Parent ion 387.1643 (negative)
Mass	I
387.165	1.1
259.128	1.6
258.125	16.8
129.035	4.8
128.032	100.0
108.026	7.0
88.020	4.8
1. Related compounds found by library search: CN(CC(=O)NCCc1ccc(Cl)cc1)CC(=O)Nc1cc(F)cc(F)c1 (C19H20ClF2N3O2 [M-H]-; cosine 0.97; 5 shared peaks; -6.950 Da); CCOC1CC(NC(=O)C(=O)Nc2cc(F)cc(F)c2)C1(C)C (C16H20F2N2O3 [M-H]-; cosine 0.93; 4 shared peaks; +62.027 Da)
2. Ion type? [M-H]-
3. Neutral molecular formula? C20H22F2N4O2
4. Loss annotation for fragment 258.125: C6H5F2N
5. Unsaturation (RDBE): 11
6. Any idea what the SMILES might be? O=C(CN1CCCCC1C(=O)Nc1cc(F)cc(F)c1)NCc1cccnc1
7. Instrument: Bruker timsTOF Pro 2
8. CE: stepped 20/40/60 eV
9. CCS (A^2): 190.7
